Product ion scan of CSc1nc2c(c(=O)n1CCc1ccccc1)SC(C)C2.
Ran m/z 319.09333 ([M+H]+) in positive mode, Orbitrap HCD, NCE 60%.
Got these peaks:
strong (>30%): 105.06944 [C8H9+]
medium (5-30%): 79.05380 [C6H7+] 103.05380 [C8H7+]
weak (<5%): 95.04870
